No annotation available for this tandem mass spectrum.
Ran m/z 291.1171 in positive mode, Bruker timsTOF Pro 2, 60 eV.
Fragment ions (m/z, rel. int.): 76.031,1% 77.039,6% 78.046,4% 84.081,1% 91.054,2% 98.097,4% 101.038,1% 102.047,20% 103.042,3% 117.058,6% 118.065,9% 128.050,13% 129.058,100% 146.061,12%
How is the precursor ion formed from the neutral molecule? [M+H]+. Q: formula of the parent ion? C15H19N2O2S+. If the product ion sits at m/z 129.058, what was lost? C6H12NO2S. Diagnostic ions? 77.039 = phenyl. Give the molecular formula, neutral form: C15H18N2O2S. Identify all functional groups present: sulfonamide; benzene ring; pyridine; piperidine. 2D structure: c1(S(=O)(=O)N2CCCC(C)C2)ccc2ncccc2c1.
